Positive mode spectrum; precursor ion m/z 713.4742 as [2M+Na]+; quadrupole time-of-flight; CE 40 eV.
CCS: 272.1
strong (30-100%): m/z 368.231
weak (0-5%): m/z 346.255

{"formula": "C20H31N3O2", "rdbe": "7"}
